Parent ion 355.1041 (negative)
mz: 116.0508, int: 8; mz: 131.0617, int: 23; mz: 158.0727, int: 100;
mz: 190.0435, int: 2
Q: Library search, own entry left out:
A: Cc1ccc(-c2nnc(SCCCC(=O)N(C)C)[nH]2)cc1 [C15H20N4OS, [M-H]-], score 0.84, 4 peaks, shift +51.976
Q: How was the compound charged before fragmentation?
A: [M-H]-
Q: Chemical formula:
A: C18H17FN4OS
Q: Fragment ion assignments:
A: 158.0727 C9H8N3-, 116.0508 C8H6N-
Q: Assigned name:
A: N-(2-fluorophenyl)-3-{[4-(2-methylphenyl)-4H-1,2,4-triazol-3-yl]sulfanyl}propanamide
Q: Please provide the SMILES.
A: Cc1ccccc1-n1cnnc1SCCC(=O)Nc1ccccc1F
Q: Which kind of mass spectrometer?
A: Bruker timsTOF Pro 2
Q: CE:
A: 60 eV
Q: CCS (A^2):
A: 185.1
